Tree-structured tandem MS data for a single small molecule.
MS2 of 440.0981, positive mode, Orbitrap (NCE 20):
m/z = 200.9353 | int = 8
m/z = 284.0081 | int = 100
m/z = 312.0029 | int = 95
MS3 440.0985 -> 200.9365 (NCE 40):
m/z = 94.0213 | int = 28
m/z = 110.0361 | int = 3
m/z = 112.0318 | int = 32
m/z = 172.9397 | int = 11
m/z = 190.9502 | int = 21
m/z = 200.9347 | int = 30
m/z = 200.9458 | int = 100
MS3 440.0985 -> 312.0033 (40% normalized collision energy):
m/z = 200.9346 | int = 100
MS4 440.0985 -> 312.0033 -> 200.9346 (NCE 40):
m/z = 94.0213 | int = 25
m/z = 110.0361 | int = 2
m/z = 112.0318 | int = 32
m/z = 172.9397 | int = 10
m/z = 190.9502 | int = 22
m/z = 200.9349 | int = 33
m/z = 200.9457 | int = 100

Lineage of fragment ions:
C19H24BrFN3O3+ -(C6H12N2O)-> C13H12BrFNO2+ -(C6H9NO)-> C7H3BrFO+
{"adduct": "[M+H]+", "formula": "C19H23BrFN3O3", "smiles": "CC1CCNC(=O)C1NC(=O)C1CCCCN1C(=O)c1ccc(Br)c(F)c1"}
